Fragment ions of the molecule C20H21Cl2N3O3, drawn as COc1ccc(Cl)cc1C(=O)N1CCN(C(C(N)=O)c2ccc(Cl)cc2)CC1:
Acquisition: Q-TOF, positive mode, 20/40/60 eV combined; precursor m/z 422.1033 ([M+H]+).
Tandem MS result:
(422.104, 41.2) / (377.083, 12.5) / (255.090, 3.0) / (238.064, 2.0) / (169.006, 100.0) / (168.022, 9.9)
(153.982, 4.1) / (140.027, 35.7) / (133.053, 3.1) / (125.987, 9.1) / (113.016, 5.4) / (111.000, 9.2)
(77.039, 3.6)
